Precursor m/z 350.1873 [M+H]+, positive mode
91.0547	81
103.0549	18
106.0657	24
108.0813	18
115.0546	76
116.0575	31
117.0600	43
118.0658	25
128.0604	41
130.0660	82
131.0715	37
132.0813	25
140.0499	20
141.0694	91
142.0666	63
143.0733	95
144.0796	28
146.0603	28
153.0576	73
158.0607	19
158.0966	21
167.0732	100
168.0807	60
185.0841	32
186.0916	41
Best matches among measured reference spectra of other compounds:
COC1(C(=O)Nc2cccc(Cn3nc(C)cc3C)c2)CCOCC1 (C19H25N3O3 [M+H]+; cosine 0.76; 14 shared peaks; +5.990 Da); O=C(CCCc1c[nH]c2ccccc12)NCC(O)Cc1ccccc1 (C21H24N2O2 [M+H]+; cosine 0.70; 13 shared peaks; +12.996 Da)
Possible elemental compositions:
C10H26ClF2N7O2 (-1.2 ppm), C21H23N3O2 (+2.9 ppm), C16H29FNO4P (-5.2 ppm), C14H28FN5S2 (+8.6 ppm); 38 CHNOPSFCl formulas within 10 ppm
Neutral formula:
C21H23N3O2
Structure, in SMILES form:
CCOCC1(C(=O)Nc2cccc(Cn3cnc4ccccc43)c2)CC1
Proper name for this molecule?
N-{3-[(1H-1,3-benzodiazol-1-yl)methyl]phenyl}-1-(ethoxymethyl)cyclopropane-1-carboxamide
MS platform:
Bruker timsTOF Pro 2
Which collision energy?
60 eV
Collision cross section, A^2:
191.8
